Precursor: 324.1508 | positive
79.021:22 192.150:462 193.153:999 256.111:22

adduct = [M+Na]+
neutral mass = 301.1613
candidate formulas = C17H23N3S (+1.0 ppm), C13H26ClF2NO2 (-1.4 ppm), C9H19N9O3 (+1.6 ppm), C7H21F2N9S (+2.4 ppm); 11 CHNOPSFCl formulas within 5 ppm
formula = C17H23N3S
precursor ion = C17H23N3NaS+
groups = tertiary amine; benzene ring; piperazine; thiazole
smiles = Cc1nc(C)c(CN2CCN(Cc3ccccc3)CC2)s1
instrument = Orbitrap ID-X
collision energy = NCE 20
